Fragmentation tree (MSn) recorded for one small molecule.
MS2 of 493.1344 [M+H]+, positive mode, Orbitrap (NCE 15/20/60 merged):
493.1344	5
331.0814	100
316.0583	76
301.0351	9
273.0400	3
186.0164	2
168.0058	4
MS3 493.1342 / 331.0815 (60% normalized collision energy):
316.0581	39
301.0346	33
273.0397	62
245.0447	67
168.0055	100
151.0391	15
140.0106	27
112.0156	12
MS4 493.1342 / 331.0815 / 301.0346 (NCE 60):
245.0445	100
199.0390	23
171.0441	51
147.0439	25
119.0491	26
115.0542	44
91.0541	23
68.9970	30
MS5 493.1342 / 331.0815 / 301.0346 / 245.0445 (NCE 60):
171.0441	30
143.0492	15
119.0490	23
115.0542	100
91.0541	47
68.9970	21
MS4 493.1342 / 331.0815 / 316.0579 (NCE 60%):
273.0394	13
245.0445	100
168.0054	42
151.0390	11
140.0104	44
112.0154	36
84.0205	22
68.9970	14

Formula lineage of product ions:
C23H25O12+, minus C6H10O5 gives C17H15O7+, minus C2H6 gives C15H9O7+, minus C2O2 gives C13H9O5+
C23H25O12+, minus C6H10O5 gives C17H15O7+, minus CH3 gives C16H12O7+
{"formula": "C23H24O12", "name": "jaceoside", "smiles": "COc1cc(-c2cc(=O)c3c(O)c(OC)c(OC4OC(CO)C(O)C(O)C4O)cc3o2)ccc1O", "reported_from": "Centaurea virgata, Centaurea kilaea, Centaurea jacea, Centaurea inermis"}
